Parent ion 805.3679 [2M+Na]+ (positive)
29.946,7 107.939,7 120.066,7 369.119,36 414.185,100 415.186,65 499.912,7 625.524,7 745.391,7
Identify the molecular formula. C23H25N3O3. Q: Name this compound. N-(5-{[2-(dimethylamino)-2-phenylethyl]carbamoyl}-2-methylphenyl)furan-2-carboxamide. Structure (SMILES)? Cc1ccc(C(=O)NCC(c2ccccc2)N(C)C)cc1NC(=O)c1ccco1. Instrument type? Bruker timsTOF Pro 2. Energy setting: 60 eV. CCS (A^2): 286.9.
